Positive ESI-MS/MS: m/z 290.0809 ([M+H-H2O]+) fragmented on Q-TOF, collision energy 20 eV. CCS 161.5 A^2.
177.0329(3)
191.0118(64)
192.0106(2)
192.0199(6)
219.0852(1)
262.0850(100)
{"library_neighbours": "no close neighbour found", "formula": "C13H13F4NO3", "precursor_ion": "C13H12F4NO2+", "fragments": "262.0850 C12H12F4NO+; 192.0199 C8H4F4O+; 191.0118 C8H3F4O+", "smiles": "CC(C)C(NC(=O)c1cccc(C(F)(F)F)c1F)C(=O)O", "name": "(2S)-2-{[2-fluoro-3-(trifluoromethyl)phenyl]formamido}-3-methylbutanoic acid"}
